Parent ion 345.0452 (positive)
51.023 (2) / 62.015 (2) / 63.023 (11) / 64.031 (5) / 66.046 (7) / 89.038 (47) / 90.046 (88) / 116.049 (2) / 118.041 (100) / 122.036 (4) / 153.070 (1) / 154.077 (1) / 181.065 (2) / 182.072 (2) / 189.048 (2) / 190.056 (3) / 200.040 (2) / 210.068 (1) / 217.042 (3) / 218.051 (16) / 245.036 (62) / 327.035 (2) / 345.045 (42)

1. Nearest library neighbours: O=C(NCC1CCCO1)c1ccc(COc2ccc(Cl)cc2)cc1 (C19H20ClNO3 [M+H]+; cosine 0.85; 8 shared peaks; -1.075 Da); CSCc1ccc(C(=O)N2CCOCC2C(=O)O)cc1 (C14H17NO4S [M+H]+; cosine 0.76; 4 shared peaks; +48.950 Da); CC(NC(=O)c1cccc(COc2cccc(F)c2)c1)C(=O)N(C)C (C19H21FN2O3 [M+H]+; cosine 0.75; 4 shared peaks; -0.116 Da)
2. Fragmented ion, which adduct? [M+H]+
3. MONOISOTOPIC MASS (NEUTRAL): 344.0386
4. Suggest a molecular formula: C17H13ClN2O2S
5. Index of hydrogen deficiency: 12
6. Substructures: amide, benzene ring, thiazole, aryl chloride
7. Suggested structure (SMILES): O=C(Nc1nccs1)c1ccc(COc2ccc(Cl)cc2)cc1
8. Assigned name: 4-[(4-chlorophenoxy)methyl]-N-(1,3-thiazol-2-yl)benzamide
9. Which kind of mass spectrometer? Orbitrap ID-X, MSn scans merged into one pseudo-MS2
10. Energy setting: merged NCE 20/30/40/60
